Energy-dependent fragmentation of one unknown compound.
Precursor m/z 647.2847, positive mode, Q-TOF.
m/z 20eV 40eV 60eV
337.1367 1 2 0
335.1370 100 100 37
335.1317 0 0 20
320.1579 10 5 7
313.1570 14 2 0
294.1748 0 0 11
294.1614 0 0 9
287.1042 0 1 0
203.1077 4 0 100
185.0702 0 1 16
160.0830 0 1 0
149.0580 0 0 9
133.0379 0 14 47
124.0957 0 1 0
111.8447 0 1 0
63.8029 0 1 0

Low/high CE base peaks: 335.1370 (C18H20N2NaO3+) / 203.1077 (C13H15O2+).
Which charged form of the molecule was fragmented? [2M+Na]+. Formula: C18H20N2O3. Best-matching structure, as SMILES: c12cc(C3(NC(=O)c4ccc[nH]4)CCCC3)ccc1OCCO2. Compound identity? N-[1-(2,3-dihydro-1,4-benzodioxin-6-yl)cyclopentyl]-1H-pyrrole-2-carboxamide.
